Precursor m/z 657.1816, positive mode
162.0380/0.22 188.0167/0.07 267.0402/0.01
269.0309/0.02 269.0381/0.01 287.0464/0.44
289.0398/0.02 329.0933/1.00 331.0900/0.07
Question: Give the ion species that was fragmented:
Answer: [2M+H]+
Question: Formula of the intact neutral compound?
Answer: C15H15F3N2OS
Question: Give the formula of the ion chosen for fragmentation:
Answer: C30H31F6N4O2S2+
Question: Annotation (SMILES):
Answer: CC(C)N(CC(F)(F)F)C(=O)c1ccc(-c2cscn2)cc1
Question: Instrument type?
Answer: Bruker timsTOF Pro 2
Question: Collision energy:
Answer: 20/40/60 eV combined
